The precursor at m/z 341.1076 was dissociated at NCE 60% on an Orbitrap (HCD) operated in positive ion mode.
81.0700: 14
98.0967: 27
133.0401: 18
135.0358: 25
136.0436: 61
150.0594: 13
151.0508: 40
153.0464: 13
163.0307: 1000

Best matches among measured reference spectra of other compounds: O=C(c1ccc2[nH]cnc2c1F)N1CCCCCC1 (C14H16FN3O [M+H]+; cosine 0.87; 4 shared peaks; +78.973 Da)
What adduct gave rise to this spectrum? [M+H]+
Candidate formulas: C14H17FN4O3S (-0.6 ppm), C25H12N2 (+0.8 ppm), C12H19F2N2O5P (+1.1 ppm), C16H18ClFN2O3 (+3.9 ppm), C16H18ClF5 (-4.1 ppm); 44 CHNOPSFCl formulas within 5 ppm
Elemental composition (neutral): C14H17FN4O3S
Substructure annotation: amide, sulfonamide, benzene ring, piperidine, imidazole, aryl fluoride
Suggested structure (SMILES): NS(=O)(=O)CC1CCCN(C(=O)c2cc3nc[nH]c3cc2F)C1
